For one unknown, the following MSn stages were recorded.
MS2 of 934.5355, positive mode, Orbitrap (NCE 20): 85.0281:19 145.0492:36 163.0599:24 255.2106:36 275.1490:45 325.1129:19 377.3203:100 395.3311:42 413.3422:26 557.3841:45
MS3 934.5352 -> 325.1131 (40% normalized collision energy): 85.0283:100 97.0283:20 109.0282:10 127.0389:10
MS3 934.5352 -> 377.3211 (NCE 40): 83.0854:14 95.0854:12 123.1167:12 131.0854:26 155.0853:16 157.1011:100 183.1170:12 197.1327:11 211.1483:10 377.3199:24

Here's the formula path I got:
C46H80NO18+ -(C34H59NO8)-> C12H21O10+
Adduct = [M+NH4]+
Formula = C46H76O18
Smiles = CC(C)=C(C)CC(OC1OC(CO)C(O)C(O)C1O)C(C)C1CCC2C3CC=C4CC(OC5OC(COC6OC(CO)C(O)C(O)C6O)C(O)C(O)C5O)CC(O)C4(C)C3CCC12C
Name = challenge-130
